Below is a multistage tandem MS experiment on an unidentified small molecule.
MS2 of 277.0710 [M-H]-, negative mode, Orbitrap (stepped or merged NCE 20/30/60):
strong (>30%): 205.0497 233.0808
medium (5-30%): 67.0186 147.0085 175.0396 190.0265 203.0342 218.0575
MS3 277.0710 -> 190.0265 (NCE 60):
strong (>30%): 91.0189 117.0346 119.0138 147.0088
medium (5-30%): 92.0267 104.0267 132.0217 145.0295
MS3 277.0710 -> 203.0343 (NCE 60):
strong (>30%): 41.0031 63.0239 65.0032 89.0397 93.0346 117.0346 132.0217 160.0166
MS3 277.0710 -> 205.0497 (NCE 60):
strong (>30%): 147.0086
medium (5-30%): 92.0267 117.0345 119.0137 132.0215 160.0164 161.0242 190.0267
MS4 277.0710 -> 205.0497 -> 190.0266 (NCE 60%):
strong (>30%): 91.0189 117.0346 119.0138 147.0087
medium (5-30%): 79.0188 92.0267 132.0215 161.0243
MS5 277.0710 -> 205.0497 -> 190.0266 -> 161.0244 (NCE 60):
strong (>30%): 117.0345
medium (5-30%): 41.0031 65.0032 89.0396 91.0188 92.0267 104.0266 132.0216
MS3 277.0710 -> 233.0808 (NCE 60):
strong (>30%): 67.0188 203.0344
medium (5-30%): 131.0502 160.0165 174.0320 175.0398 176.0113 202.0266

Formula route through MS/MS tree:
C14H13O6- -(C4H7O2)-> C10H6O4-
C14H13O6- -(C3H6O2)-> C11H7O4-
C14H13O6- -(C3H4O2)-> C11H9O4- -(CH3)-> C10H6O4- -(CHO)-> C9H5O3-
C14H13O6- -(CO2)-> C13H13O4-
{"formula": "C14H14O6", "class": "Benzopyrans / 1-benzopyrans", "smiles": "O(C)c1cc(OC)cc2oc(CCC(=O)O)cc(=O)c12"}
